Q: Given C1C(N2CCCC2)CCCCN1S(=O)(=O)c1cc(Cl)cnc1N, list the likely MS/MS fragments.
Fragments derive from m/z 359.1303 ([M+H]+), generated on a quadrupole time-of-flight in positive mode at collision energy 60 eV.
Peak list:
high [over 30%]: [127.007]
mid [5 to 30%]: [92.038 96.081 98.097 99.995 111.996]
low [up to 5%]: [72.984 82.065]
